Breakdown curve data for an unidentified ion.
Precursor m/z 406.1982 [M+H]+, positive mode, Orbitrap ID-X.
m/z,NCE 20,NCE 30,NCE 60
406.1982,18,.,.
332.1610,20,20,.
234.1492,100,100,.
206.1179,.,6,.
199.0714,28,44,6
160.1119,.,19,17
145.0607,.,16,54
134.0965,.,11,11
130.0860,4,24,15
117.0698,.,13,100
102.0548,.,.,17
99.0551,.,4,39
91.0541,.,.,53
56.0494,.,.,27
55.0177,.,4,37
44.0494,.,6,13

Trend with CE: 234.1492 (C14H20NO2+) dominant early, 117.0698 (C9H9+) dominant late.
FRAGMENTS: 332.1610 C17H22N3O4+; 234.1492 C14H20NO2+; 199.0714 C8H11N2O4+; 160.1119 C11H14N+; 145.0607 C5H9N2O3+; 134.0965 C9H12N+; 130.0860 C6H12NO2+; 117.0698 C9H9+
FORMULA: C20H27N3O6
CLASS: Organic acids and derivatives > Carboxylic acids and derivatives > Amino acids, peptides, and analogues
NAME: imidapril
SMILES: CCOC(=O)C(CCc1ccccc1)NC(C)C(=O)N1C(=O)N(C)CC1C(=O)O
